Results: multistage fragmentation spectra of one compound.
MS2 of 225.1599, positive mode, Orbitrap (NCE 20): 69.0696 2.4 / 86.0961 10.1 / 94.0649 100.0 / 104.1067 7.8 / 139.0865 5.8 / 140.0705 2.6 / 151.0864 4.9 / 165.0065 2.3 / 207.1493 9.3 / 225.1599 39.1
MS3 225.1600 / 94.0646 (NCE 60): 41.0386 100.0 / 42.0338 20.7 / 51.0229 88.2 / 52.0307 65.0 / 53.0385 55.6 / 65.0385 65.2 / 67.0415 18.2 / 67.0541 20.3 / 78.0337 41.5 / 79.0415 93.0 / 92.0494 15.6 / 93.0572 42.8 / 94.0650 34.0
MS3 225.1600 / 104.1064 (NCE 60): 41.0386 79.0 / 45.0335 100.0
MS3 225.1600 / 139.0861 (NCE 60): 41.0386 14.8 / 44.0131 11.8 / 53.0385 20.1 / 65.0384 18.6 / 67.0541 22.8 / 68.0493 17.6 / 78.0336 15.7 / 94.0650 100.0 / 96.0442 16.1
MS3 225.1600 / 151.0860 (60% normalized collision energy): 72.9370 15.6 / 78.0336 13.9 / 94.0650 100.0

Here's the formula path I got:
C12H21N2O2+, minus C6H13NO2 gives C6H8N+
C12H21N2O2+, minus C7H7NO gives C5H14NO+
C12H21N2O2+, minus C5H10O gives C7H11N2O+
C12H21N2O2+, minus C4H10O gives C8H11N2O+
Question: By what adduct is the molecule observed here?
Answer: [M+H]+
Question: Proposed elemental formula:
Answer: C12H20N2O2
Question: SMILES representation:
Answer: c1cccn1C(C)C(=O)NC(CO)C(C)C
